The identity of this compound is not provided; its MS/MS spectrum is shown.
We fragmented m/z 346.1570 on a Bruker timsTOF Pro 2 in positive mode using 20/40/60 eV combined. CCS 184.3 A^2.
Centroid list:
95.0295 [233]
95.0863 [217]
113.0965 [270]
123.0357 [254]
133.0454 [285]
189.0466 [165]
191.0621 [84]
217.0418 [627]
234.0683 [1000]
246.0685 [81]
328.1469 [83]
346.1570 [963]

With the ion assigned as [M+H]+, the free molecule has mass 346.1570 - 1.0073 = 345.1497.
Mass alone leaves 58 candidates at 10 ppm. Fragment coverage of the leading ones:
C20H24ClNO2 +0.5 ppm, 77%
C11H20FN9OS +0.5 ppm, 95%
C9H22F2N7O3P +2.2 ppm, 85%
C18H20FN3O3 +2.5 ppm, 100%
C11H28N3O5PS +2.9 ppm, 82%
Most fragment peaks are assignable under C18H20FN3O3, so it is kept (+2.5 ppm, RDBE 10).
Key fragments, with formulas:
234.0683 C11H9FN3O2+, loss of C7H12O
217.0418 C11H6FN2O2+, loss of C7H15NO
191.0621 C10H8FN2O+, loss of C8H13NO2
189.0466 C10H6FN2O+, loss of C8H15NO2
113.0965 C7H13O+, loss of C11H8FN3O2
95.0863 C7H11+, loss of C11H10FN3O3
95.0295 C6H4F+, loss of C12H17N3O3
Fragments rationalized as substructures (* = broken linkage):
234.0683 *NC(=O)c1ccc(=O)n(-c2ccccc2F)n1
217.0418 *C(=O)c1ccc(=O)n(-c2ccccc2F)n1
191.0621 *c1ccc(=O)n(-c2ccccc2F)n1
189.0466 *c1ccc(=O)n(-c2ccccc2F)n1
Our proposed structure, CC1(CNC(=O)c2ccc(=O)n(-c3ccccc3F)n2)CCCCO1, matches the formula C18H20FN3O3.
